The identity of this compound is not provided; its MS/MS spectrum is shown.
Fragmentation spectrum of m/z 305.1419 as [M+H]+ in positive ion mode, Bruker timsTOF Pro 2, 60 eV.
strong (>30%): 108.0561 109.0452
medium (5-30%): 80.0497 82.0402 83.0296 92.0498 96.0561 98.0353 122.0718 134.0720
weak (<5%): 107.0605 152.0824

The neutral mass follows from [M+H]+ as 305.1419 - 1.0073 = 304.1346 Da.
formula_candidates=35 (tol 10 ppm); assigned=C15H17FN4O2; error=+3.5 ppm; rdbe=9
Explained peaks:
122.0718 C6H8N3+, loss of C9H10FNO2
109.0452 C7H6F+, loss of C8H12N4O2; fluorobenzyl
108.0561 C5H6N3+, loss of C10H12FNO2
107.0605 C6H7N2+, loss of C9H11FN2O2
98.0353 C3H4N3O+, loss of C12H14FNO
96.0561 C4H6N3+, loss of C11H12FNO2
92.0498 C6H6N+, loss of C9H12FN3O2
82.0402 C3H4N3+, loss of C12H14FNO2
80.0497 C5H6N+, loss of C10H12FN3O2
Suggested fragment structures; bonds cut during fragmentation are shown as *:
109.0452 *Cc1ccccc1F
108.0561 *CCC(*)c1ncn[nH]1
98.0353 *OC(*)c1ncn[nH]1
96.0561 *CC(*)c1ncn[nH]1
Formula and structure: C15H17FN4O2; O=C(Cc1ccccc1F)NCC1CCC(c2ncn[nH]2)O1
